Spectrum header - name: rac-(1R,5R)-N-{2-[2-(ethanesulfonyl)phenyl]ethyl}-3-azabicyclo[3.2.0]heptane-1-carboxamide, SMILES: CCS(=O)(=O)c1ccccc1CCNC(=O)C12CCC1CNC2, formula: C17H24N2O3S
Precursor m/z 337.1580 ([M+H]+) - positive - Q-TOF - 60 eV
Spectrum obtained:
67.0544[6%]; 69.0700[6%]; 77.0389[15%]; 79.0544[12%]; 80.0498[11%]; 81.0571[15%]; 94.0654[38%]; 96.0812[52%]; 123.0266[21%]; 151.0216[100%]; 169.0320[33%]; 197.0631[12%]
Ion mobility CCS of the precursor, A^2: 174.4
